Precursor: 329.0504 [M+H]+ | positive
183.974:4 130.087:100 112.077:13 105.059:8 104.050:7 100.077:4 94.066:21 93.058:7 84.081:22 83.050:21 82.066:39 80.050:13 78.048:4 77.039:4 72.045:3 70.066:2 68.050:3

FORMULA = C13H17BrN2O3
NAME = N-(4-bromophenyl)-2-[(2S,4S)-4-hydroxy-2-(hydroxymethyl)pyrrolidin-1-yl]acetamide
SMILES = O=C(CN1CC(O)CC1CO)Nc1ccc(Br)cc1
INSTRUMENT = Bruker timsTOF Pro 2
COLLISION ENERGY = 60 eV
CCS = 172.5
